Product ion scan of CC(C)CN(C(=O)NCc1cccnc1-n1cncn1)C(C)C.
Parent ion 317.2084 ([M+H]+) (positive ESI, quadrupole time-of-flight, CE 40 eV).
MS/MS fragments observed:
Strong (over 30%): 159.0672 [C8H7N4+]. Medium (5 to 30%): 100.0764 [C5H10NO+],105.0464 [C6H5N2+],116.1443 [C7H18N+],132.0567. Weak (up to 5%): 74.0967 [C4H12N+],104.0515,142.1247 [C8H16NO+].
